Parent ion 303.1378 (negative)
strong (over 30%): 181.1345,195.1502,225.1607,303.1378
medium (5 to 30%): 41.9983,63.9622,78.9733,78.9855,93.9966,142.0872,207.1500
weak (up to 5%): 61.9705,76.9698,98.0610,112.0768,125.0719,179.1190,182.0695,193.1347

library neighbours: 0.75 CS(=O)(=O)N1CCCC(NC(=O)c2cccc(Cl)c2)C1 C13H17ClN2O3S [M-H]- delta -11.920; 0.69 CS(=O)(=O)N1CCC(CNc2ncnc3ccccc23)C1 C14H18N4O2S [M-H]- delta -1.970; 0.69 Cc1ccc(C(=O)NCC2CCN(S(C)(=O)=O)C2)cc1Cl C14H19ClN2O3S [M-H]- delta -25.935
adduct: [M-H]-
formula: C13H24N2O4S
rdbe: 3
name: N-(1-methanesulfonylpiperidin-3-yl)-2-methyloxane-4-carboxamide
smiles: CC1CC(C(=O)NC2CCCN(S(C)(=O)=O)C2)CCO1
instrument: Orbitrap ID-X, MSn scans merged into one pseudo-MS2
collision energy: merged NCE 20/40/45/60
